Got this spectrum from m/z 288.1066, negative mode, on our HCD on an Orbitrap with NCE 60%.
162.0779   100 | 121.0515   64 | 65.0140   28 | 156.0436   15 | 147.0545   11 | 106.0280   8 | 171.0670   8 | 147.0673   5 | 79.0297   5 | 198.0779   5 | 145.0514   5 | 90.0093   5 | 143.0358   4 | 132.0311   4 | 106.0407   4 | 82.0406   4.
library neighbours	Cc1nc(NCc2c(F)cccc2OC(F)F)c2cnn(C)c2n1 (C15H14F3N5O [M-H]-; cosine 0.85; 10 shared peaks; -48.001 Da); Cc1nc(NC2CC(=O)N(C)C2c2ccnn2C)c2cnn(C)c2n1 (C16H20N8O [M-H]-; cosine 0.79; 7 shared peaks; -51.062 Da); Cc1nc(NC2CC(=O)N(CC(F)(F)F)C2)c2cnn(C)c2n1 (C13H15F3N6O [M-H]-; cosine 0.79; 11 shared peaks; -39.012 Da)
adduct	[M-H]-
formula	C11H14F3N5O
fragments	162.0779 C7H8N5-; 156.0436 C8H4N4-; 147.0545 C6H5N5-
smiles	n1cc2c(NC(CO)CC(F)(F)F)nc(C)nc2n1C
